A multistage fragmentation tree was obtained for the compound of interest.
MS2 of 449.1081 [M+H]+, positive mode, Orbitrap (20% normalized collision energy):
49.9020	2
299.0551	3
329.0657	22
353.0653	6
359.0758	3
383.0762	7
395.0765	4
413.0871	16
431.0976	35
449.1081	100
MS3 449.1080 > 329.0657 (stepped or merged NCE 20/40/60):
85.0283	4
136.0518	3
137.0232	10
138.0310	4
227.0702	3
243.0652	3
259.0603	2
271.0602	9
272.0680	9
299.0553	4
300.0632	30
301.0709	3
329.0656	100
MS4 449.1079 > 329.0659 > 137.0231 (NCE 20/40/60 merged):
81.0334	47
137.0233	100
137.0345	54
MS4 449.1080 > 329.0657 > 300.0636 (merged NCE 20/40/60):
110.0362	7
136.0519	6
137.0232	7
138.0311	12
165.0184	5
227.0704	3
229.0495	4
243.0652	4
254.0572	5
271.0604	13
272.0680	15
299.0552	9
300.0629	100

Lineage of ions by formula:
C21H21O11+ -(C4H8O4)-> C17H13O7+ -(CHO)-> C16H12O6+
formula: C21H20O11
np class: Shikimates and Phenylpropanoids > Flavonoids
name: Orientin
smiles: O=c1cc(-c2ccc(O)c(O)c2)oc2c(C3OC(CO)C(O)C(O)C3O)c(O)cc(O)c12
